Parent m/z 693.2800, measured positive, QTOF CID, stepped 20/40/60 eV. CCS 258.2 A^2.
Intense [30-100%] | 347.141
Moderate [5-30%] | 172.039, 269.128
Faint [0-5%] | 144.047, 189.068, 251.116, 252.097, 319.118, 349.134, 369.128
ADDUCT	[2M+H]+
FORMULA	C18H22N2O3S
SMILES	CCS(=O)C1CCCCC1NC(=O)c1cc2ccccc2c(=O)[nH]1
NAME	N-[2-(ethanesulfinyl)cyclohexyl]-1-oxo-1,2-dihydroisoquinoline-3-carboxamide
